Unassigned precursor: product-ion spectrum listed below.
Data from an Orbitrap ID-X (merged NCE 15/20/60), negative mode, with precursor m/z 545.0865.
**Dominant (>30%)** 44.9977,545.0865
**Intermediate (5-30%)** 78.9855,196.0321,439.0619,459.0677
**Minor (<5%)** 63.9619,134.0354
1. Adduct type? [M+HCOO]-
2. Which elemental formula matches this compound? C21H20ClF3N4O3S
3. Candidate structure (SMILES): CS(=O)(=O)CCCn1c(Cn2c(=O)n(CC(F)(F)F)c3ccncc32)cc2cc(Cl)ccc21
4. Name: Rilematovir
